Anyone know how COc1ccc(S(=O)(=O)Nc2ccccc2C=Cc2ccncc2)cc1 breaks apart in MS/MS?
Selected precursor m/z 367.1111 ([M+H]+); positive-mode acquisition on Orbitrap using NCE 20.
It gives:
196.100:100.0 / 367.111:86.5 / 195.092:42.1
